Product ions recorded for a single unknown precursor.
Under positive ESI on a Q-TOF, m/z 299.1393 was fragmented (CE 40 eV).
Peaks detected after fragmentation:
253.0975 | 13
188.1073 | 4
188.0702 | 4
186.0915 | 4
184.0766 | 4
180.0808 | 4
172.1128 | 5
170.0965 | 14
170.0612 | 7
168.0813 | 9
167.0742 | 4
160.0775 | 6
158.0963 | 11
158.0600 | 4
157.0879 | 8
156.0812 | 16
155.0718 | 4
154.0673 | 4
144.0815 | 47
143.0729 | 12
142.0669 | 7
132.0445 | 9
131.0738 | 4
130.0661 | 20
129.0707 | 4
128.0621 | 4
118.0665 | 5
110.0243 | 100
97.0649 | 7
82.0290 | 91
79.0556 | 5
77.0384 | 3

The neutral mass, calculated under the [M+H]+ assumption, is 299.1393 - 1.0073 = 298.1320 Da.
Mass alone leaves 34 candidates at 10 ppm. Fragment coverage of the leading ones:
C17H18N2O3 +0.9 ppm, 100%
C14H19FN2O4 -2.9 ppm, 84%
C12H19ClN6O +3.8 ppm, 83%
C11H19N6O2P +4.4 ppm, 97%
C10H15FN8O2 +6.1 ppm, 100%
Parsimony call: C17H18N2O3 (+0.9 ppm, RDBE 10) beats C10H15FN8O2, which covers the fragments equally but needs more heteroatom kinds.
Peak-by-peak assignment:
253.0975 C15H13N2O2+, loss of C2H6O
170.0965 C12H12N+, loss of C5H7NO3
158.0963 C11H12N+, loss of C6H7NO3
156.0812 C11H10N+, loss of C6H9NO3
144.0815 C10H10N+, loss of C7H9NO3
143.0729 C10H9N+, loss of C7H10NO3
130.0661 C9H8N+, loss of C8H11NO3
110.0243 C5H4NO2+, loss of C12H15NO
82.0290 C4H4NO+, loss of C13H15NO2
Fragment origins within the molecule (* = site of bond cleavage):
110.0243 *C(=O)c1cc(C)no1
82.0290 *c1cc(C)no1
Answer: C17H18N2O3, Cc1cc(C(=O)N2CC3(CCOCC3)c3ccccc32)on1
